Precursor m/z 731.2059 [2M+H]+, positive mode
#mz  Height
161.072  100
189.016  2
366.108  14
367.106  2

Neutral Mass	365.0987
Formula	C17H14F3N3O3
Precursor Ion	C34H29F6N6O6+
Smiles	CC(NC(=O)c1ccc(OC(F)(F)F)cc1)c1ccc2[nH]c(=O)[nH]c2c1
Instrument	Bruker timsTOF Pro 2
Collision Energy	40 eV
Ccs	269.3
